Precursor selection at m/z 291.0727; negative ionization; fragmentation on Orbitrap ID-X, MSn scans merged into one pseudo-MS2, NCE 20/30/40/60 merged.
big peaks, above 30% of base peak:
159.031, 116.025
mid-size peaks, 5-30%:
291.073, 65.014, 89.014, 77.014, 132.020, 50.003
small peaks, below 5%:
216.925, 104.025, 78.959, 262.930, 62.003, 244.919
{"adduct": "[M-H]-", "formula": "C12H12N4O5", "class": "Nucleosides, nucleotides, and analogues / Pyrrolopyrimidine nucleosides and nucleotides", "smiles": "n1(C2OC(CO)C(O)C2O)cc(C#N)c2c(=O)[nH]cnc21", "name": "Jaspamycin"}
